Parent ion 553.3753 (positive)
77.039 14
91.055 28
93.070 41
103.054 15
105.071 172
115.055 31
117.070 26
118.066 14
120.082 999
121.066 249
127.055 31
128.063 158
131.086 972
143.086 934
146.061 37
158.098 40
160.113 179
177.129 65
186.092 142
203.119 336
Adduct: [2M+H]+
Formula: C16H24N2O2
Fragments: 143.086 C11H11+; 131.086 C10H11+; 120.082 C8H10N+
Smiles: C=CCNC(=O)NCc1cccc(COC(C)(C)C)c1
Instrument: Bruker timsTOF Pro 2
Collision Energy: 60 eV
Ccs: 233.4
